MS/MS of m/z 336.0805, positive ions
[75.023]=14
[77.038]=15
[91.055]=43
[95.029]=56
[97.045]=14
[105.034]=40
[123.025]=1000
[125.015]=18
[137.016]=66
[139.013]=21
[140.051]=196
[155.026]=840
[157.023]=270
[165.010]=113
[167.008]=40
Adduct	[M+H]+
Candidate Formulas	C13H16F3N3S2 (-1.6 ppm), C17H15ClFNO3 (+2.3 ppm), C13H13F4N3OS (+5.0 ppm), C16H12F3N3S (+8.4 ppm); 89 CHNOPSFCl formulas within 10 ppm
Formula	C17H15ClFNO3
Fragments	155.026 C8H8ClO+; 140.051 C7H7FNO+; 123.025 C7H4FO+
Smiles	COC(=O)CC(NC(=O)c1ccccc1F)c1ccccc1Cl
Instrument	Bruker timsTOF Pro 2
Collision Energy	40 eV
Ccs	170.9
